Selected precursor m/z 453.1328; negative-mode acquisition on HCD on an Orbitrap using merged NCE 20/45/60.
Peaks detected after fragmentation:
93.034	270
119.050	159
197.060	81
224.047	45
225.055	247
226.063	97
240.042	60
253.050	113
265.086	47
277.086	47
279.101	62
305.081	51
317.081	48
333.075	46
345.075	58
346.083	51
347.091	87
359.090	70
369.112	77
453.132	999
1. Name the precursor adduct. [M-H]-
2. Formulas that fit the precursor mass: C22H31O4PS2 (-0.1 ppm), C22H27ClO8 (+1.4 ppm), C28H22O6 (-3.4 ppm); 148 CHNOPSFCl formulas within 5 ppm
3. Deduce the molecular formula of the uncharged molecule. C28H22O6
4. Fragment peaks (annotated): 359.090 C22H15O5-, 347.091 C21H15O5-, 253.050 C15H9O4-, 226.063 C14H10O3-, 225.055 C14H9O3-, 197.060 C13H9O2-, 119.050 C8H7O-, 93.034 C6H5O-
5. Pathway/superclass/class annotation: Shikimates and Phenylpropanoids > Stilbenoids > Oligomeric stibenes
6. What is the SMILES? Oc1ccc(C=Cc2cc(O)cc3c2C(c2cc(O)cc(O)c2)C(c2ccc(O)cc2)O3)cc1
7. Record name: Epsilon-viniferin
8. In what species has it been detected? Vitis vinifera, Gnetum parvifolium, Vitis heyneana, Gnetum latifolium and 39 more
